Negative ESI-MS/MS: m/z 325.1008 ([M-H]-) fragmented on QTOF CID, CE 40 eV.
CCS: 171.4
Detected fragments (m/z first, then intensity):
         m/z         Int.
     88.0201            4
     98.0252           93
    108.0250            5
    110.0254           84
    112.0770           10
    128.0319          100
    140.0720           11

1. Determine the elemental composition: C15H16F2N2O4
2. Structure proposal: O=C(O)CCCNC(=O)C1CC(=O)N(c2cc(F)cc(F)c2)C1
